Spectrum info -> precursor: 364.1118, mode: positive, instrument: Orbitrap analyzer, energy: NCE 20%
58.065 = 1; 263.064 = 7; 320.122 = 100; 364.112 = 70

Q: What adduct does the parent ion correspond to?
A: [M+H]+
Q: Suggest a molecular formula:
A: C17H18FN3O3S
Q: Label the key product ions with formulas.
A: 320.122 C16H19FN3OS+
Q: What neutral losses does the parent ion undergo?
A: CO2 (carbon dioxide) to 320.122
Q: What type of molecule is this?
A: Organoheterocyclic compounds > Quinolines and derivatives > Quinoline carboxylic acids
Q: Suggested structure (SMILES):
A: CN1CCN(c2c(F)cc3c(=O)c(C(=O)O)cn4c3c2SCC4)CC1
Q: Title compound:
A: Rufloxacin
